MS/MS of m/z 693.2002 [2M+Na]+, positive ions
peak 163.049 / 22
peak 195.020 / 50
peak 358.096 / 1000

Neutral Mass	335.1052
Formula	C14H17N5O3S
Smiles	Cc1occc1-c1nnc(SC(C)C(=O)N2CCNC2=O)n1C
Instrument	Bruker timsTOF Pro 2
Collision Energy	40 eV
Ccs	250.9
